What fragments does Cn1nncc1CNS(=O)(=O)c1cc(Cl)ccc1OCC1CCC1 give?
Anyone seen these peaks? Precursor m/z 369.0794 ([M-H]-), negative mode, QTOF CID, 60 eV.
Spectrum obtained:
111.0013 0.11 (C6H4Cl-)
125.9873 0.09
126.9959 1.00 (C6H4ClO-)
141.9836 0.22
164.9984 0.04
187.9560 0.05 (C6H3ClNO2S-)
190.9577 0.17 (C6H4ClO3S-)
205.9671 0.03 (C6H5ClNO3S-)
